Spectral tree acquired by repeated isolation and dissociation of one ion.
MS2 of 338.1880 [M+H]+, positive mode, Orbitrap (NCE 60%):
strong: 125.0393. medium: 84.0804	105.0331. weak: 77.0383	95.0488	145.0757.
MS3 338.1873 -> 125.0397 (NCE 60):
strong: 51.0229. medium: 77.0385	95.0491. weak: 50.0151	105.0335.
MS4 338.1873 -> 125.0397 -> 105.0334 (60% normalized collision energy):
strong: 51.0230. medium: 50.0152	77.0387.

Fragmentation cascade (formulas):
C17H25FN3O3+ -(C10H19N3O2)-> C7H6FO+ -(FH)-> C7H5O+
Elemental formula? C17H24FN3O3. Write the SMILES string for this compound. CCOc1ccc(CNC(=O)N2CCCC(C(=O)NC)C2)cc1F.
